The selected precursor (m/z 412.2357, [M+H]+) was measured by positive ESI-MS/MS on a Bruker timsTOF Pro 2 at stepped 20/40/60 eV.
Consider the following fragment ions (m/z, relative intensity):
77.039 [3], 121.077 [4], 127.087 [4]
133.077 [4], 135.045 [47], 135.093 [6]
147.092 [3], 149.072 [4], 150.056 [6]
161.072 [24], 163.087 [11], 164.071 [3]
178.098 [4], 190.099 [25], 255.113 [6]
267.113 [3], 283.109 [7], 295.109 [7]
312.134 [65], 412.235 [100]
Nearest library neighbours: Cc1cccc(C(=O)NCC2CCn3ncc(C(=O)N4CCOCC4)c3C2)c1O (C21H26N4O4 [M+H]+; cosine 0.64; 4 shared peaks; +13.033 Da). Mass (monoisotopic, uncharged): 411.2270. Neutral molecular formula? C22H29N5O3. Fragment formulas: 312.134 C17H18N3O3+, 295.109 C17H15N2O3+, 283.109 C16H15N2O3+, 190.099 C10H12N3O+, 163.087 C9H11N2O+, 161.072 C9H9N2O+, 150.056 C8H8NO2+, 135.045 C8H7O2+. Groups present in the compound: amide; secondary amine; tertiary amine; benzene ring; piperazine; pyrazole. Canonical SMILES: CN1CCN(C(=O)c2cnn3c2CC(CNCc2cccc4c2OCO4)CC3)CC1.
